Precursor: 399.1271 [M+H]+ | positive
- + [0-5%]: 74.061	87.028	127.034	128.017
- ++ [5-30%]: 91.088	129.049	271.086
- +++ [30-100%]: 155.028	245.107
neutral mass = 398.1195
candidate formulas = C15H22N6O3S2 (+0.9 ppm), C13H21F6N2O3P (+1.1 ppm), C10H19F5N6O3S (+9.7 ppm); 182 CHNOPSFCl formulas within 10 ppm
formula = C15H22N6O3S2
smiles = Cc1nc(NC(=O)NCC(O)CNC(=O)Nc2nc(C)c(C)s2)sc1C
instrument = Bruker timsTOF Pro 2
collision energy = stepped 20/40/60 eV
ccs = 273.3
